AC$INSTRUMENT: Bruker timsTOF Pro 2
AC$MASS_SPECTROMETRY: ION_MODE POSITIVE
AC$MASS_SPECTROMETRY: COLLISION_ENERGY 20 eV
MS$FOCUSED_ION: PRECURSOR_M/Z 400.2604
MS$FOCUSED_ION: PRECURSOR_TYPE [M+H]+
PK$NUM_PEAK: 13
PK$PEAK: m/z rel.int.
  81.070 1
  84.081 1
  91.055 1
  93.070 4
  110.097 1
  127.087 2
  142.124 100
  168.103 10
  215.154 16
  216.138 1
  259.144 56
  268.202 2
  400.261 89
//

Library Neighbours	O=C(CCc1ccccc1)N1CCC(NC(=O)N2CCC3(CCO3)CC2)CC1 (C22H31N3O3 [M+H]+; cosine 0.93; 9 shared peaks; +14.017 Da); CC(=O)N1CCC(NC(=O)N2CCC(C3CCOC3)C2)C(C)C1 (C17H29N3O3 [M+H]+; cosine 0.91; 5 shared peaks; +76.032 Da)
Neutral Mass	399.2522
Formula	C23H33N3O3
Fragments	259.144 C15H19N2O2+; 215.154 C14H19N2+; 142.124 C8H16NO+
Smiles	COCC1(C2CC2)CN(C(=O)NC2CCN(C(=O)CCc3ccccc3)CC2)C1
